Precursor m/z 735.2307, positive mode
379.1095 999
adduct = [2M+Na]+
formula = C19H20N2O3S
name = N-[(2S)-1-{11-azatricyclo[6.2.1.0,2,7]undeca-2,4,6-trien-11-yl}-1-oxopropan-2-yl]benzenesulfonamide
smiles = CC(NS(=O)(=O)c1ccccc1)C(=O)N1C2CCC1c1ccccc12
instrument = Bruker timsTOF Pro 2
collision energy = 40 eV
ccs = 273.6
